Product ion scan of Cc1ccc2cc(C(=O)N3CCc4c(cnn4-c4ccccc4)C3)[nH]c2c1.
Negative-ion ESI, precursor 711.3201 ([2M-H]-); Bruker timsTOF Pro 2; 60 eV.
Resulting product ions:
mz,intensity,formula
170.0732,5,C10H8N3-
171.0920,7,C11H11N2-
173.0745,20,
198.1055,4,C12H12N3-
213.1023,5,C13H13N2O-
355.1569,100,C22H19N4O-
